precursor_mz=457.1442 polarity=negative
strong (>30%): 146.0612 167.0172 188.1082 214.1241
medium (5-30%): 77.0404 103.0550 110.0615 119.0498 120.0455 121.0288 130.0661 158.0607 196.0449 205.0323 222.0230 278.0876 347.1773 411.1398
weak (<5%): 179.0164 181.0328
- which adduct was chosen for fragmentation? [M+HCOO]-
- Formula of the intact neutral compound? C22H24N2O4S
- Best-matching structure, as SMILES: O=C(NCc1ccc2c(c1)CCS2(=O)=O)C1CCCN(C(=O)c2ccccc2)C1
- Which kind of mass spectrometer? Bruker timsTOF Pro 2
- Which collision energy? 60 eV
- Collision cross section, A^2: 207.2
